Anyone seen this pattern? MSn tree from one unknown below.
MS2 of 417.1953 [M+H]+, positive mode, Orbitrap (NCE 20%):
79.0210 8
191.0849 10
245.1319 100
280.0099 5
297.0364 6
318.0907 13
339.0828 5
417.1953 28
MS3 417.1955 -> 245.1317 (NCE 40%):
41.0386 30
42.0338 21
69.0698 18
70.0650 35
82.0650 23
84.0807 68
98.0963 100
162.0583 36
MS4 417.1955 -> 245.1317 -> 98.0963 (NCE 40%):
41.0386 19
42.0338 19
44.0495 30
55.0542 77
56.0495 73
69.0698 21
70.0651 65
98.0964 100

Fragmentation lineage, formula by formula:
C21H29N4O3S+ -(C10H8N2O)-> C11H21N2O2S+ -(C5H9NO2S)-> C6H12N+
1. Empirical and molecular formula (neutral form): C21H28N4O3S
2. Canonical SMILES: O=S(=O)(N1CCCCCC1)N1CCC(COc2ccc(-c3ccccc3)nn2)C1
